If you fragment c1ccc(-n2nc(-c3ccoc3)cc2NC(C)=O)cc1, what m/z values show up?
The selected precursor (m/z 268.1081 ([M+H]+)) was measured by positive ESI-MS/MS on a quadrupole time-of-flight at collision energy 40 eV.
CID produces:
(226.098, 100%) = C13H12N3O+;(209.071, 11%) = C13H9N2O+;(198.103, 17%) = C12H12N3+;(197.094, 16%);(196.088, 27%) = C12H10N3+;(185.072, 18%) = C11H9N2O+;(181.077, 81%) = C12H9N2+;(171.092, 23%);(157.077, 11%);(154.066, 32%);(134.073, 14%) = C7H8N3+;(133.077, 27%);(131.062, 86%);(119.061, 12%);(116.051, 10%);(106.066, 60%);(104.050, 14%);(94.030, 21%);(93.058, 26%);(77.040, 10%) = C6H5+
Ion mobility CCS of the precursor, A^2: 162.5
